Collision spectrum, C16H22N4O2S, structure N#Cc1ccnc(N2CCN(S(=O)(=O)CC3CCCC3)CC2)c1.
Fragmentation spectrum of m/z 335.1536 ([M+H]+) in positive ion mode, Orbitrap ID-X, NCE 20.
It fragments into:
High [30-100%]: 83.085 [C6H11+], 189.113 [C10H13N4+], 335.154 [C16H23N4O2S+]. Mid [5-30%]: 55.054 [C4H7+], 69.057 [C4H7N+], 146.071 [C8H8N3+]. Low [0-5%]: 68.049 [C4H6N+], 120.056 [C6H6N3+], 217.054 [C10H9N4S+].
